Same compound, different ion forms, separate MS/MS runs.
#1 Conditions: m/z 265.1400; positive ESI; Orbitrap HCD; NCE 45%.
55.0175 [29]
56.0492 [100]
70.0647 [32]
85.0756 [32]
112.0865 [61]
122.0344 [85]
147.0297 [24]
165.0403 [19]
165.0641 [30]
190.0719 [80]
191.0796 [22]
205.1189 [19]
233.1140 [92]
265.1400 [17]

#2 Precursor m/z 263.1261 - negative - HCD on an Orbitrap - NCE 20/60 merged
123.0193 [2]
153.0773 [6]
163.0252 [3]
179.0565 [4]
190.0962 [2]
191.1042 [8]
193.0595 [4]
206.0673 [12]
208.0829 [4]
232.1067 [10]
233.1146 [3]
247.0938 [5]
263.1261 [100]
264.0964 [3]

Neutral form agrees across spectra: 264.1327 from 265.1400 as [M+H]+; 264.1334 from 263.1261 as [M-H]-.
1. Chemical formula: C11H16N6O2
2. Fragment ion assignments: from the [M+H]+ precursor, 233.1140 C10H13N6O+, 190.0719 C8H8N5O+, 85.0756 C4H9N2+, 70.0647 C4H8N+, 56.0492 C3H6N+
3. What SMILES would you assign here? COCc1cc(=O)n2[nH]c(N3CCNCC3)nc2n1
